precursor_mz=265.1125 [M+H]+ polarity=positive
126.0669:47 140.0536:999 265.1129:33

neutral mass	264.1045
candidate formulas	C7H11F3N8 (-2.5 ppm), C12H16N4OS (+2.8 ppm), C9H14F6N2 (-3.4 ppm), C10H18FN2O3P (+5.0 ppm), C6H16ClF3N6 (-9.4 ppm); 21 CHNOPSFCl formulas within 10 ppm
formula	C12H16N4OS
smiles	Cc1csc(C(C)(C)NC(=O)Cn2cccn2)n1
name	N-[2-(4-methyl-1,3-thiazol-2-yl)propan-2-yl]-2-(1H-pyrazol-1-yl)acetamide
instrument	Bruker timsTOF Pro 2
collision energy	20 eV
ccs	155.7
